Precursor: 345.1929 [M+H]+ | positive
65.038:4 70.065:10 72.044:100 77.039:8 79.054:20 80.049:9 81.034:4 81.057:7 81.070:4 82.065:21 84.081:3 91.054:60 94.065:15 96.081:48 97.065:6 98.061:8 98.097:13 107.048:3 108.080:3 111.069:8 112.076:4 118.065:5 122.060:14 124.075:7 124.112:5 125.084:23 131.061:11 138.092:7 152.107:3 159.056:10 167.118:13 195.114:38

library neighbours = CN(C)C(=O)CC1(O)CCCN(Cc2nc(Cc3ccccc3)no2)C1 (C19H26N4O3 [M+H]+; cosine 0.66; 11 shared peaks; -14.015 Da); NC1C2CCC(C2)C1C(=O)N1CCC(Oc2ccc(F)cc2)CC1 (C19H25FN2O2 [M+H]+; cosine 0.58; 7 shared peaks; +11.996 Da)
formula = C18H24N4O3
fragments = 96.081 C6H10N+; 91.054 C7H7+; 72.044 C3H6NO+
groups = amide, alcohol, benzene ring, piperidine
smiles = Cc1ccc(-c2noc(N3CCCC(O)(CC(=O)N(C)C)C3)n2)cc1
instrument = Bruker timsTOF Pro 2
collision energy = 60 eV
ccs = 180.3
